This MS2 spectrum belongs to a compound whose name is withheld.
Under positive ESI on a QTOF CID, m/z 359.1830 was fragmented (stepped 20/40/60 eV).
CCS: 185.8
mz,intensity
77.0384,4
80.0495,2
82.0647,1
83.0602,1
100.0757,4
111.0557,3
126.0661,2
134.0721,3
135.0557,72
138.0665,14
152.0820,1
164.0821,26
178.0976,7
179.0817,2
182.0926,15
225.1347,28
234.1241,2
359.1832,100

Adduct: [M+H]+
Formula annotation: C17H22N6O3
Functional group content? amide; aniline nitrogen; morpholine; pyrazole
What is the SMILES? Cn1ccnc(NCC2CN(C(=O)c3n[nH]c4c3CCC4)CCO2)c1=O
